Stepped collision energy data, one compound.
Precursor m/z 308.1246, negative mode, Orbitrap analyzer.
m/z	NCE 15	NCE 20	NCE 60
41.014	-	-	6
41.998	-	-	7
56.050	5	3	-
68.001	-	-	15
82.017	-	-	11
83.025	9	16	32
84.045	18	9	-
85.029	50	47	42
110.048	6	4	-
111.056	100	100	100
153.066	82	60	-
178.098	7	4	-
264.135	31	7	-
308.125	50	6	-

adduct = [M-H]-
fragments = 264.135 C13H18N3O3-; 153.066 C7H9N2O2-; 111.056 C5H7N2O-; 85.029 C4H5O2-; 84.045 C4H6NO-; 83.025 C3H3N2O-; 82.017 C3H2N2O-; 68.001 C2N2O-
formula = C14H19N3O5
smiles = C1CC1(C(=O)O)C(=O)N1CCOC(c2noc(C(C)C)n2)C1
